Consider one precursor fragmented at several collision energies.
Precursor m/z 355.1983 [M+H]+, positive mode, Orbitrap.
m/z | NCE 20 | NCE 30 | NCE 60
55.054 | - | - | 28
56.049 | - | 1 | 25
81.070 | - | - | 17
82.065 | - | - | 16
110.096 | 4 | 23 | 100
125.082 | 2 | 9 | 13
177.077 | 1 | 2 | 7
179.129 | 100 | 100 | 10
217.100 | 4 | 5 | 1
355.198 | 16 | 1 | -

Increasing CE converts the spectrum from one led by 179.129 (C9H15N4+) to one led by 110.096 (C7H12N+).
Fragments: 179.129 C9H15N4+, 125.082 C5H9N4+, 110.096 C7H12N+, 82.065 C5H8N+, 81.070 C6H9+, 56.049 C3H6N+, 55.054 C4H7+
Formula: C17H22N8O
Smiles: Cn1cc(-c2cnc(OC3CCN(CCn4nccn4)CC3)nc2)cn1
